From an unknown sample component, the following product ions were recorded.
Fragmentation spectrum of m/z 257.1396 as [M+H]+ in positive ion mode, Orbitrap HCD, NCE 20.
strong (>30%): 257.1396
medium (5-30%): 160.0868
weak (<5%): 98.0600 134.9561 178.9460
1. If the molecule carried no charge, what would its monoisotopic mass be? 256.1324
2. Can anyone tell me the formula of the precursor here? C14H17N4O+
3. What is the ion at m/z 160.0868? C9H10N3+
4. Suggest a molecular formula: C14H16N4O
5. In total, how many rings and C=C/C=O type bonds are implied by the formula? 9
6. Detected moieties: lactam, benzene ring, pyrimidine
7. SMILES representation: Cc1ccc2ncnc(NC3CC(=O)N(C)C3)c2c1
